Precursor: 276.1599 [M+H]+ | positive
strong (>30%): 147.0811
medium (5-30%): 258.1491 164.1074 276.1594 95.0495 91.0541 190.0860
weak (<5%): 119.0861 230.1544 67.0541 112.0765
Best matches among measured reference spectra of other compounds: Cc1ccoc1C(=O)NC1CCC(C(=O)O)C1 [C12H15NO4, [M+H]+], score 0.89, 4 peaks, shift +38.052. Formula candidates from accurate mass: C9H21N7OS (-0.7 ppm), C16H21NO3 (+1.7 ppm), C10H22N5O2P (+5.5 ppm), C11H21F4NO2 (+6.5 ppm); 9 CHNOPSFCl formulas within 10 ppm. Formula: C16H21NO3. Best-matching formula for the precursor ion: C16H22NO3+. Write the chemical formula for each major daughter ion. 258.1491 C16H20NO2+; 164.1074 C10H14NO+; 147.0811 C10H11O+. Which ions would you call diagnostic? 91.0541 = benzyl/tropylium. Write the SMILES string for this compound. CC(NC(=O)C1(O)CCCC1)C1COc2ccccc21. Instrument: Bruker timsTOF Pro 2. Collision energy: 20 eV. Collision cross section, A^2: 159.1.
